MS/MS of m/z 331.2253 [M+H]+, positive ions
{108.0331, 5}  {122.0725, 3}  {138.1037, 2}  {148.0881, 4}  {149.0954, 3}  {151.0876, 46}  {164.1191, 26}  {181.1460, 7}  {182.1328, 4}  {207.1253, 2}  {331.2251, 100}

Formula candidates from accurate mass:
C16H30F4O2 (-0.5 ppm), C11H28F2N6O3 (-3.2 ppm), C17H26N6O (+3.7 ppm), C22H28F2 (+6.4 ppm), C18H31FO4 (-7.9 ppm); 17 CHNOPSFCl formulas within 10 ppm
Composition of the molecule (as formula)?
C17H26N6O
Elemental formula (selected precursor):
C17H27N6O+
Interpreted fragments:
181.1460 C9H17N4+, 164.1191 C9H14N3+, 151.0876 C8H11N2O+, 148.0881 C8H10N3+
Elucidated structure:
CC(C)Cc1cc(C(=O)NC2CCc3nnc(C(C)C)n3C2)[nH]n1
Which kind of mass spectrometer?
Bruker timsTOF Pro 2
Which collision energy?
20/40/60 eV combined
Collision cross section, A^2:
187.7
